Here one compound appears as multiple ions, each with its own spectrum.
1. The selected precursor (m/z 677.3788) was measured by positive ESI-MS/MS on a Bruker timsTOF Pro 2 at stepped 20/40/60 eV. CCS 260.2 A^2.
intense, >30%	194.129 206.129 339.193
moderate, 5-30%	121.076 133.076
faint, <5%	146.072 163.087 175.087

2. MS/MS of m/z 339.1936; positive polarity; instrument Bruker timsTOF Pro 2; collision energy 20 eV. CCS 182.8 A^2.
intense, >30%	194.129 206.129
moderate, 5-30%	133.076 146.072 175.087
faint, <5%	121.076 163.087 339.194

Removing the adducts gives 338.1858 from 677.3788 as [2M+H]+, 338.1863 from 339.1936 as [M+H]+.
1. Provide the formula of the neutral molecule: C18H22N6O
2. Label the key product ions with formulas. from the [2M+H]+ precursor, 339.193 C18H23N6O+; 206.129 C11H16N3O+; 194.129 C10H16N3O+; 133.076 C8H9N2+; 121.076 C7H9N2+
3. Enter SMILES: Cc1ccnc(NCC2CCC(=O)N(C)C2c2cnn(C)c2)c1C#N
